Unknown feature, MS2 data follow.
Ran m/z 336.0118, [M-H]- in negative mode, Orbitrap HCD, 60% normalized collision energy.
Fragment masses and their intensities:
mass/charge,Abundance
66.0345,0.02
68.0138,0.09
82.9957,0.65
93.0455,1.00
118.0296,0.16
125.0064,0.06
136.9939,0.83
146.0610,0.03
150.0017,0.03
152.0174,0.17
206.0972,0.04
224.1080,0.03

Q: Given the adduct [M-H]-, what is the neutral mass? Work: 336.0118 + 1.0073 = 337.0191 Da.
Against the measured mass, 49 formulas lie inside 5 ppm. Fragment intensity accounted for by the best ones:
C13H11N3O4S2 -0.1 ppm, 98%
C8H12ClN7O2S2 +2.5 ppm, 98%
C10H9F2N3O6S +3.2 ppm, 98%
Result: C13H11N3O4S2 (-0.1 ppm, RDBE 10). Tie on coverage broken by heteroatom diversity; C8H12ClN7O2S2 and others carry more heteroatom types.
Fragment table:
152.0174 C7H6NOS-, loss of C6H4N2O3S
150.0017 C7H4NOS-, loss of C6H6N2O3S
136.9939 C6H3NOS-, loss of C7H7N2O3S
125.0064 C6H5OS-, loss of C7H5N3O3S
93.0455 C5H5N2-, loss of C8H5NO4S2
82.9957 C4H3S-, loss of C9H7N3O4S
68.0138 C3H2NO-, loss of C10H8N2O3S2
Annotation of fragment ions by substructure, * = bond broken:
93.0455 *Nc1ccccn1
82.9957 *c1ccsc1*
State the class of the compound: Carboxylic acids and derivatives / Amino acids, peptides, and analogues
Answer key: tenoxicam (C13H11N3O4S2); SMILES CN1C(C(=O)Nc2ccccn2)=C(O)c2sccc2S1(=O)=O
